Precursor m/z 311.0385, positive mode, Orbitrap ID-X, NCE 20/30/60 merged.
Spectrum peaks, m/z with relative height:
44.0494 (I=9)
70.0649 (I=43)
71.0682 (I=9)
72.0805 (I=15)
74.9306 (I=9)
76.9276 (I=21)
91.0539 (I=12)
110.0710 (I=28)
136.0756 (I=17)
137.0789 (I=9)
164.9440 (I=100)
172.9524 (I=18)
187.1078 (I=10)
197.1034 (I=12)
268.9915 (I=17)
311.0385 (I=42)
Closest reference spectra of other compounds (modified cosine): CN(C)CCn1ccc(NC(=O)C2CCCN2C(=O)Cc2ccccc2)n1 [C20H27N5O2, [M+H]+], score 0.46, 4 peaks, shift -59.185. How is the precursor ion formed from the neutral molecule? [M+Na]+. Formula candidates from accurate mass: C12H16O4S2 (+1.0 ppm), C15H13ClN2S (+1.7 ppm), C14H15Cl2FO (+3.1 ppm); 26 CHNOPSFCl formulas within 5 ppm. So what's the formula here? C12H16O4S2. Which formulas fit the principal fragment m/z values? 268.9915 C9H10NaO4S2+; 164.9440 C5H2NaOS2+. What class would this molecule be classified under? Carboxylic acids and derivatives / Dicarboxylic acids and derivatives. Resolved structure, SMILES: CC(C)OC(=O)C(C(=O)OC(C)C)=C1SC=CS1. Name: malotilate.
